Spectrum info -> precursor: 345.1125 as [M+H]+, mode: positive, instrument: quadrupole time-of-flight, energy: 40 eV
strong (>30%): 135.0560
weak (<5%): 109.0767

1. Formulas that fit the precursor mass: C17H17ClN4O2 (+3.5 ppm), C23H17FS (+5.0 ppm), C10H22FN4O4PS (-9.1 ppm); 90 CHNOPSFCl formulas within 10 ppm
2. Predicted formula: C17H17ClN4O2
3. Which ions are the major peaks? 135.0560 C7H7N2O+; 109.0767 C6H9N2+
4. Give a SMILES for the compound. Cc1cnccc1NC(=O)NC1CCN(c2ccc(Cl)cc2)C1=O
